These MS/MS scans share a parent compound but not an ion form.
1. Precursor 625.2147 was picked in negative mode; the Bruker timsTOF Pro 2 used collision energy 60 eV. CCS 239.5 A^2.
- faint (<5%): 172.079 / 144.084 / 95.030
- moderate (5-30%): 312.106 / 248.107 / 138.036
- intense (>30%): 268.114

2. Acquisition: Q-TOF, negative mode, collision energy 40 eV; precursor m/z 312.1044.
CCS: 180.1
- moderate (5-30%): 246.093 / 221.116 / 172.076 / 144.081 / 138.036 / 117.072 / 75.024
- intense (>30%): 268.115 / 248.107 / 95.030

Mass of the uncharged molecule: 313.1110 from 625.2147 as [2M-H]-; 313.1117 from 312.1044 as [M-H]-.
{"formula": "C18H16FNO3", "fragments": "from the [M-H]- precursor, 268.115 C17H15FNO-, 248.107 C17H14NO-, 138.036 C7H5FNO-, 95.030 C6H4F-, 75.024 C6H3-", "smiles": "Cc1ccc2c(c1)CN(C(=O)c1cc(F)cc(C(=O)O)c1)CC2", "name": "3-fluoro-5-(7-methyl-1,2,3,4-tetrahydroisoquinoline-2-carbonyl)benzoic acid"}
